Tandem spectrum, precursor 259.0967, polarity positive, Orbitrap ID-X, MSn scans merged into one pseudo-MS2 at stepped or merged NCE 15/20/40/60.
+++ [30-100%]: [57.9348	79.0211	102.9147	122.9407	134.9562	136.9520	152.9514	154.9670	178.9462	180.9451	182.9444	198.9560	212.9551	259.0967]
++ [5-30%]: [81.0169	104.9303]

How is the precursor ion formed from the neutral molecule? [M+H-2H2O]+. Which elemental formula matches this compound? C15H18O6. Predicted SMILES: COc1cc(O)c2c(=O)oc(CC(O)CC(C)O)cc2c1. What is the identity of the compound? 3-(2,4-dihydroxypentyl)-8-hydroxy-6-methoxyisochromen-1-one.
